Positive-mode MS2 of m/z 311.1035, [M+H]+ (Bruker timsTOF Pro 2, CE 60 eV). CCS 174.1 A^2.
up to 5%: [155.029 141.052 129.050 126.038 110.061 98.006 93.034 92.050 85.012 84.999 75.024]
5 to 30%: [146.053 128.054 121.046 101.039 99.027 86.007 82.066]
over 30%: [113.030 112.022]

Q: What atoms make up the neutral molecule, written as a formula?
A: C15H16F2N2OS
Q: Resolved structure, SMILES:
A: CC(C)c1ncsc1C(=O)NC(CF)c1ccc(F)cc1
Q: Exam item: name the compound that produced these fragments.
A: N-[2-fluoro-1-(4-fluorophenyl)ethyl]-4-(propan-2-yl)-1,3-thiazole-5-carboxamide
